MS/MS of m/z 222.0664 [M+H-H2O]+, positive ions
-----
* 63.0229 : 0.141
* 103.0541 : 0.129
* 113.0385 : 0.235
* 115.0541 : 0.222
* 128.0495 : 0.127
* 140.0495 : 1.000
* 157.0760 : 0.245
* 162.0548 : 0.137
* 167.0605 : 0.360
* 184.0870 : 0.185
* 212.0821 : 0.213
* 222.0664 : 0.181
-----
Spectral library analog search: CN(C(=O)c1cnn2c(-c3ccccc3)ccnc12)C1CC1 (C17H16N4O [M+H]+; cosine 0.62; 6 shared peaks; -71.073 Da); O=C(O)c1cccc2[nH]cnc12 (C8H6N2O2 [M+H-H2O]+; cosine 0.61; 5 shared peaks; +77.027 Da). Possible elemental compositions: C5H11ClFN7O (-0.3 ppm), C13H9N3O2 (+0.9 ppm), C8H12F3N3S (-3.0 ppm), C7H15Cl2N5 (-3.2 ppm); 7 CHNOPSFCl formulas within 5 ppm. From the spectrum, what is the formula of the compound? C13H9N3O2. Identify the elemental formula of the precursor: C13H8N3O+. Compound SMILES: O=C(O)c1cnn2c(-c3ccccc3)ccnc12. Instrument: Orbitrap ID-X, MSn scans merged into one pseudo-MS2. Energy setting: stepped or merged NCE 20/40/45/60.
